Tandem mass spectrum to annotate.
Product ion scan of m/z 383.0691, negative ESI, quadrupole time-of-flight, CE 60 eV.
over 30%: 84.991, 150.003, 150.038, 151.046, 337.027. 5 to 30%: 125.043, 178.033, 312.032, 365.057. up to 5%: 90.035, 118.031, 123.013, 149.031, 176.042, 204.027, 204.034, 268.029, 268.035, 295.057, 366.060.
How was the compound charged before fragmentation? [M-H]-. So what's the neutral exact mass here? 384.0755. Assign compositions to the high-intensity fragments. 365.057 C17H12F3N2O2S-, 337.027 C15H8F3N2O2S-, 312.032 C14H9F3NO2S-, 178.033 C9H8NOS-, 151.046 C8H9NS-, 150.038 C8H8NS-, 84.991 CF3O-. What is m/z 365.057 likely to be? C17H12F3N2O2S-. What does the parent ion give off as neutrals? H2O (water) to 365.057. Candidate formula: C17H15F3N2O3S. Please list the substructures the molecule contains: amide, benzene ring, thiophene, trifluoromethyl. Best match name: 2-[4-(trifluoromethoxy)benzamido]-4,5,6,7-tetrahydro-1-benzothiophene-3-carboxamide. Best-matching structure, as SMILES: NC(=O)c1c(NC(=O)c2ccc(OC(F)(F)F)cc2)sc2c1CCCC2.
